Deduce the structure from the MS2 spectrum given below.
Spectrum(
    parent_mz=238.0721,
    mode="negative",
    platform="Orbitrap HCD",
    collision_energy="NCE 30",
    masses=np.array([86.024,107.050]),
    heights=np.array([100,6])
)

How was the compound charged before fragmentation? [M-H]-
Precursor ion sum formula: C11H12NO5-
Which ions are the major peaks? 107.050 C7H7O-; 86.024 C3H4NO2-
Give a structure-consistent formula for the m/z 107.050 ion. C7H7O-
Candidate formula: C11H13NO5
functional_groups: carboxylic acid; primary amine; benzene ring
Which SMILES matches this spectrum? NC(C(=O)O)C(OCc1ccccc1)C(=O)O
Proposed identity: Dl-tboa
